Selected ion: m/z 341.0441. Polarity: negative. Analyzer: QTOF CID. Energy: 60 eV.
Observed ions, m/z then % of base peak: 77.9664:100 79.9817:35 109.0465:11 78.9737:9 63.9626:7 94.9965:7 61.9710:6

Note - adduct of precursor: [M-H]-
Monoisotopic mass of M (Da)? 342.0508
Identify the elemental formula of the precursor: C14H14FN2O3S2-
Which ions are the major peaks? 109.0465 C7H6F-; 94.9965 C5H3S-; 79.9817 H2NO2S-; 77.9664 NO2S-; 63.9626 O2S-; 61.9710 NOS-
Ion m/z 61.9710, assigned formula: NOS-
Product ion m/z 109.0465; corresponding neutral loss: C7H8N2O3S2
Q: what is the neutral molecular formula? C14H15FN2O3S2
What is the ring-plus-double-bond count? 8
What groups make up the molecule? amide, sulfonamide, benzene ring, thiophene, aryl fluoride
Top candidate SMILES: NS(=O)(=O)c1ccc(CCNC(=O)Cc2cccc(F)c2)s1
